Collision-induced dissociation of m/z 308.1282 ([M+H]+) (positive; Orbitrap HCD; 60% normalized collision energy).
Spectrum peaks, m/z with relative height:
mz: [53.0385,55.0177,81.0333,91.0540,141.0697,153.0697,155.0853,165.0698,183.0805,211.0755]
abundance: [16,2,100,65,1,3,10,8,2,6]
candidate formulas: C19H17NO3 (+0.3 ppm), C11H19ClFN5O2 (-0.7 ppm), C11H18F5NO3 (+0.8 ppm), C6H20Cl2FN9 (+2.1 ppm), C14H26ClNS2 (+4.6 ppm); 20 CHNOPSFCl formulas within 5 ppm
formula: C19H17NO3
fragments: 165.0698 C13H9+, 155.0853 C12H11+, 91.0540 C7H7+, 81.0333 C5H5O+, 53.0385 C4H5+
smiles: O=C(NCc1ccco1)c1cccc(OCc2ccccc2)c1
name: 3-(benzyloxy)-N-(2-furylmethyl)benzamide
